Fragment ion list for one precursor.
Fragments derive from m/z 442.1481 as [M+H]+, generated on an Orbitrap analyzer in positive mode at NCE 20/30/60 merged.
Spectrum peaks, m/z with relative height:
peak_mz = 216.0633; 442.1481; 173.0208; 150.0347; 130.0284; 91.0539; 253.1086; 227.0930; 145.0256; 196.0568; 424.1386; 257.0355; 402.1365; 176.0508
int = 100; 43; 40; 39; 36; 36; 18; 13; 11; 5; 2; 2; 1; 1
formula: C22H18F3N5O2
smiles: O=C(NCCn1ncc2c(=O)n(Cc3ccccc3)cnc21)c1ccccc1C(F)(F)F
